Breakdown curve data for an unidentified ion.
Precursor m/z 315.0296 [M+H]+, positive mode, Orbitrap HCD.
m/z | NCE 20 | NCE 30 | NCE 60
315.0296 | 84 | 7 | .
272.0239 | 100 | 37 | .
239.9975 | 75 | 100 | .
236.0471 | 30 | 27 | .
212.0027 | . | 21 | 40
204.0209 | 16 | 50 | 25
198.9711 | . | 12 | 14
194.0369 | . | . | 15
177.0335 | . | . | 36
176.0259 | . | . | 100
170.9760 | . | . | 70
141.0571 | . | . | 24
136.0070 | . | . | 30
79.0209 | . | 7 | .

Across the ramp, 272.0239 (C12H12Cl2NO2+) is the base peak at the low end and 176.0259 (C10H7ClN+) at the high end.
What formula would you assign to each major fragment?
272.0239 C12H12Cl2NO2+; 239.9975 C11H8Cl2NO+; 236.0471 C12H11ClNO2+; 212.0027 C10H8Cl2N+; 204.0209 C11H7ClNO+; 176.0259 C10H7ClN+
Assigned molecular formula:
C13H12Cl2N2O3
Give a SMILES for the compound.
COC(=O)C1=C(C)NC(=O)NC1c1c(Cl)cccc1Cl
